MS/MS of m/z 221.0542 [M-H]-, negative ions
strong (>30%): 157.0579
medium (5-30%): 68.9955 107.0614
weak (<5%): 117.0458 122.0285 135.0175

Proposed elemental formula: C8H9F3N2O2. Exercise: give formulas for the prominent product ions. 157.0579 C7H7F2N2-, 107.0614 C6H7N2-, 68.9955 CF3-. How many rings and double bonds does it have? 4. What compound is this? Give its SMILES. CCC(C(=O)O)n1ccc(C(F)(F)F)n1. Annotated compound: 2-[3-(trifluoromethyl)-1H-pyrazol-1-yl]butanoic acid. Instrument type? Orbitrap ID-X. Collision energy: NCE 30.
